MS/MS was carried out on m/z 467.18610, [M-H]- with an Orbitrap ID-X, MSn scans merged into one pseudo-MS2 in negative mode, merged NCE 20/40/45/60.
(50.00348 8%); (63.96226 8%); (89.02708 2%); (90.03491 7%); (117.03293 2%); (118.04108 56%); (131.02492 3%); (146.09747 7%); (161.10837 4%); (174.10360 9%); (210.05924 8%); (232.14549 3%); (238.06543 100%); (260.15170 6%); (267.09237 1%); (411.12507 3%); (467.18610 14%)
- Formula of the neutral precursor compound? C23H28N6O3S
- Product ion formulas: 238.06543 C10H12N3O2S-, 174.10360 C10H12N3-, 118.04108 C6H4N3-, 63.96226 O2S-, 50.00348 C3N-
- Connectivity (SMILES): CCC(C)n1nnc2cc(S(=O)(=O)N(C)CC(=O)NCCc3c[nH]c4ccccc34)ccc21
